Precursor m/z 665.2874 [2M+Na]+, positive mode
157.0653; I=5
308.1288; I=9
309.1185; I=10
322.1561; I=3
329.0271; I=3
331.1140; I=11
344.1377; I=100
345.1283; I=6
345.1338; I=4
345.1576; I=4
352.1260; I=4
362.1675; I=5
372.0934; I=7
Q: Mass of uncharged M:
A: 321.1477
Q: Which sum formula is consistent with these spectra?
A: C19H19N3O2
Q: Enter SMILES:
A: COc1cccc(CNc2nccn(-c3cccc(C)c3)c2=O)c1
Q: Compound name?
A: 3-{[(3-methoxyphenyl)methyl]amino}-1-(3-methylphenyl)-1,2-dihydropyrazin-2-one
Q: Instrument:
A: Bruker timsTOF Pro 2
Q: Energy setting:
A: 40 eV
Q: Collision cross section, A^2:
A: 253.9
